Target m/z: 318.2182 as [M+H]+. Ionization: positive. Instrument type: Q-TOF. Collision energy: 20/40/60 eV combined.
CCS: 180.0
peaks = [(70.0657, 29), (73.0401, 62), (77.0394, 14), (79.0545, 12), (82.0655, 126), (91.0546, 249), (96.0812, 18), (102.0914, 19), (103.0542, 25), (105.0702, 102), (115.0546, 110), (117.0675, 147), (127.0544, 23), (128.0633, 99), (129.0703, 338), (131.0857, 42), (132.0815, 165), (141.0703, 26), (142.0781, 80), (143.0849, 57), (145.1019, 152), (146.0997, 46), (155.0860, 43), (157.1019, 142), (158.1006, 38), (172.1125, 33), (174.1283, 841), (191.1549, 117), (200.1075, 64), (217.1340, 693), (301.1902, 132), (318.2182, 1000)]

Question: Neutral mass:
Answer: 317.2103
Question: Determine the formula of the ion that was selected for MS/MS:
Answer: C18H28N3O2+
Question: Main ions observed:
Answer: 217.1340 C13H17N2O+; 174.1283 C12H16N+; 129.0703 C10H9+
Question: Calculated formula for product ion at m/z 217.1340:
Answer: C13H17N2O+
Question: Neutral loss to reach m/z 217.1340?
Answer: C5H11NO
Question: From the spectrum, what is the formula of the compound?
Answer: C18H27N3O2
Question: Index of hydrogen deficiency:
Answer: 7
Question: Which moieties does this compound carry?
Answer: primary amine; urea; benzene ring; piperidine
Question: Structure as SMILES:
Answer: NCC1(c2ccccc2)CCN(C(=O)NCC2CCCO2)CC1
